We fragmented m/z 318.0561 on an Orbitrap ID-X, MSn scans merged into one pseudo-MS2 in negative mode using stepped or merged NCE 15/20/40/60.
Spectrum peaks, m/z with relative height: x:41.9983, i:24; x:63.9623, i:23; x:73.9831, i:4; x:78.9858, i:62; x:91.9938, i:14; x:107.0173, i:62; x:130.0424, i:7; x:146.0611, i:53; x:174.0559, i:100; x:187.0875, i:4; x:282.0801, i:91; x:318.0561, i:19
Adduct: [M+Cl]-
Neutral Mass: 283.0878
Precursor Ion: C13H17ClNO4S-
Fragments: 282.0801 C13H16NO4S-, 174.0559 C10H8NO2-, 146.0611 C9H8NO-, 107.0173 C3H7O2S-, 78.9858 CH3O2S-
Neutral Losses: ClH (hydrogen chloride) to 282.0801
Diagnostic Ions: 41.9983 = cyanate
Formula: C13H17NO4S
Rdbe: 6
Groups: amide; sulfone; alcohol; benzene ring
Smiles: CC(C(=O)NC1c2ccccc2CC1O)S(C)(=O)=O
